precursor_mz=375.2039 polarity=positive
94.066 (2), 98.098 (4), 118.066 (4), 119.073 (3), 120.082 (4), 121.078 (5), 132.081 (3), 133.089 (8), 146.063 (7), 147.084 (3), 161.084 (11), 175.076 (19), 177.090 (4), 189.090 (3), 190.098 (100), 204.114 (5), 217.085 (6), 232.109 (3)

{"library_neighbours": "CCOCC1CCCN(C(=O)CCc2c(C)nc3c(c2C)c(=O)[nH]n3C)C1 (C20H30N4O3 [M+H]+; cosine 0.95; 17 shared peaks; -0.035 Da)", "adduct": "[M+H]+", "neutral_mass": "374.1954", "candidate_formulas": "C19H26N4O4 (+3.3 ppm), C17H34ClF2O2P (+3.5 ppm), C14H27ClN8O2 (+5.5 ppm), C13H31ClN4O6 (+9.1 ppm); 62 CHNOPSFCl formulas within 10 ppm", "formula": "C19H26N4O4", "fragments": "232.109 C12H14N3O2+; 204.114 C11H14N3O+; 190.098 C10H12N3O+; 133.089 C9H11N+; 132.081 C9H10N+; 120.082 C8H10N+; 118.066 C8H8N+; 98.098 C6H12N+", "smiles": "Cc1nc2c(c(C)c1CCC(=O)N1CCCC(C(=O)O)C1C)c(=O)[nH]n2C", "instrument": "Bruker timsTOF Pro 2", "collision_energy": "60 eV", "ccs": "189.9"}
